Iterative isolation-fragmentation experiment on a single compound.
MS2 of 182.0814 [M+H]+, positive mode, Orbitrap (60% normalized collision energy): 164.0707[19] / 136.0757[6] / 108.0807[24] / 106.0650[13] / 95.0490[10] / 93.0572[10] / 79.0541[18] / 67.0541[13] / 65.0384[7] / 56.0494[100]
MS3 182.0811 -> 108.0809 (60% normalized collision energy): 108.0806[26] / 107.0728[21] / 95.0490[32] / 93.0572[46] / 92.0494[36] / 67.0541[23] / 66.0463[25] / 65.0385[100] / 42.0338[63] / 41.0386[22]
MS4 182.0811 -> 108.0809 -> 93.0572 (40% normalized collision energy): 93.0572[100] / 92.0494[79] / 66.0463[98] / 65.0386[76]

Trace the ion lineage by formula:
C9H12NO3+ -(C2H2O3)-> C7H10N+ -(CH3)-> C6H7N+
1. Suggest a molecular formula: C9H11NO3
2. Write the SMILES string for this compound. Cc1cc(C)n(C)c(=O)c1C(=O)O
